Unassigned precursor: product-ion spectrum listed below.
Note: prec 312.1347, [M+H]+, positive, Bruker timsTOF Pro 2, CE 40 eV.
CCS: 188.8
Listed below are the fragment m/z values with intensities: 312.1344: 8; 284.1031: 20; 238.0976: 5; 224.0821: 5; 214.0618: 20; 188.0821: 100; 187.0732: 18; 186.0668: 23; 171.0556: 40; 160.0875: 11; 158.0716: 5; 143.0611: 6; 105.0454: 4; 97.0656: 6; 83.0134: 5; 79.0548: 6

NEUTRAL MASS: 311.1270
PRECURSOR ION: C17H18N3O3+
FRAGMENTS: 188.0821 C10H10N3O+, 186.0668 C10H8N3O+, 171.0556 C10H7N2O+
FORMULA: C17H17N3O3
RDBE: 11
GROUPS: amide, pyridine
SMILES: O=C(Nc1ccc(Oc2cccnc2)nc1)C1C2CCCOC21
